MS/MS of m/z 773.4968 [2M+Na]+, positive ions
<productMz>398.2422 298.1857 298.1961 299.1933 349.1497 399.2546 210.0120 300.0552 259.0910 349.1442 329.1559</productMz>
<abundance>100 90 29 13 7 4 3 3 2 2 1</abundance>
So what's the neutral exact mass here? 375.2522. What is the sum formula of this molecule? C21H33N3O3. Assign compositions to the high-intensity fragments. 398.2422 C21H33N3NaO3+. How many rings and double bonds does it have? 7. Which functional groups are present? amide; carbamate; pyridine; piperidine. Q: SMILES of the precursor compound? C(C(=O)N(Cc1ccccn1)C1CCN(C(=O)OC(C)(C)C)CC1)C(C)C. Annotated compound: tert-butyl 4-{3-methyl-N-[(pyridin-2-yl)methyl]butanamido}piperidine-1-carboxylate. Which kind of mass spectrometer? Bruker timsTOF Pro 2. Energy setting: stepped 20/40/60 eV. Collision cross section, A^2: 288.3.
